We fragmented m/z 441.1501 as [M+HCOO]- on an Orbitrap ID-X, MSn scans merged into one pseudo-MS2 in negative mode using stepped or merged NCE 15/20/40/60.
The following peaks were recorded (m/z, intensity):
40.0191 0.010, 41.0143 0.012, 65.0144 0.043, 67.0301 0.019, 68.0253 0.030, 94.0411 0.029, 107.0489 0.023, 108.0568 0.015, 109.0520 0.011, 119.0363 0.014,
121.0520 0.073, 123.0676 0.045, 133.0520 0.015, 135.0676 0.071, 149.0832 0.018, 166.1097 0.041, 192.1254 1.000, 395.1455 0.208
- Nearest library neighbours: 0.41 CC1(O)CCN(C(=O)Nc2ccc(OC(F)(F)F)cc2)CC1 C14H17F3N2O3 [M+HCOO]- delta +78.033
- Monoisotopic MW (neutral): 396.1522
- Possible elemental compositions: C10H27F2N6O4PS (-0.3 ppm), C17H19F3N6O2 (-0.7 ppm), C27H21FO2 (-1.7 ppm), C20H26F2N2S2 (+3.4 ppm), C18H28F3O2PS (+4.9 ppm); 71 CHNOPSFCl formulas within 5 ppm
- Based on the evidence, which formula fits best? C17H19F3N6O2
- PRECURSOR_FORMULA: C18H20F3N6O4-
- Enter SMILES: CN1CCN(c2cc(NC(=O)Nc3ccc(OC(F)(F)F)cc3)ncn2)CC1
